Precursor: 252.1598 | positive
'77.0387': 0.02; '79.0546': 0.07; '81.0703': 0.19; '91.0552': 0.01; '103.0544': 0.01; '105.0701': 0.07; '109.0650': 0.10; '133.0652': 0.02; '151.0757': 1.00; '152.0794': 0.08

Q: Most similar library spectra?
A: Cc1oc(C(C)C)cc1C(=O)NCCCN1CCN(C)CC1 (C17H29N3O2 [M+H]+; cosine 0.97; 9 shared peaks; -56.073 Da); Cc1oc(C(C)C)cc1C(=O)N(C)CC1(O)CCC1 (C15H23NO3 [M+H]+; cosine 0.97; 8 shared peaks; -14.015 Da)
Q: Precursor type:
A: [M+H]+
Q: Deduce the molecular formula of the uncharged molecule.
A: C14H21NO3
Q: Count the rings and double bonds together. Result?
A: 5
Q: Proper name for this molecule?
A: 2-methyl-N-[(oxolan-2-yl)methyl]-5-(propan-2-yl)furan-3-carboxamide
Q: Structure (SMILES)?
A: Cc1oc(C(C)C)cc1C(=O)NCC1CCCO1
Q: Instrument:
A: Bruker timsTOF Pro 2
Q: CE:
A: 40 eV
Q: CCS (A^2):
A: 163.6
